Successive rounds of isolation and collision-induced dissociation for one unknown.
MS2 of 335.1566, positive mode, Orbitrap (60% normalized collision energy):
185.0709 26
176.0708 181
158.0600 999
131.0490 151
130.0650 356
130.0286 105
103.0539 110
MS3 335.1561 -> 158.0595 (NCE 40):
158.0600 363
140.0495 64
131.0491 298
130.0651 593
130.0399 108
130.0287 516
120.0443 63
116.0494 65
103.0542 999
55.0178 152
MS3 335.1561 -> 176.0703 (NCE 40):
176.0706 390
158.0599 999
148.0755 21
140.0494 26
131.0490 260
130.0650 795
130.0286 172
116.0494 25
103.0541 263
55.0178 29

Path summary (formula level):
C18H21F2N2O2+ -(C8H13F2NO)-> C10H8NO+
{"adduct": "[M+H]+", "formula": "C18H20F2N2O2", "smiles": "Cc1c(C(=O)NC2CCC(C(F)F)CC2)[nH]c(=O)c2ccccc12"}
